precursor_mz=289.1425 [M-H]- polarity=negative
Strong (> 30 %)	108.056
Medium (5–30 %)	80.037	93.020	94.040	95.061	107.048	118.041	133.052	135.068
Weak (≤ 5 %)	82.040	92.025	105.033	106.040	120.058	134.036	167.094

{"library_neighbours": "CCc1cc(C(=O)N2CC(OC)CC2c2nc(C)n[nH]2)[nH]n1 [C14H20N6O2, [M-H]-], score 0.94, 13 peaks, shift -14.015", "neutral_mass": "290.1491", "formula": "C13H18N6O2", "groups": "amide, methoxy, pyrrolidine, pyrazole", "smiles": "CCc1cc(C(=O)N2CC(OC)CC2c2ncn[nH]2)[nH]n1", "instrument": "Bruker timsTOF Pro 2", "collision_energy": "60 eV", "ccs": "171.1"}
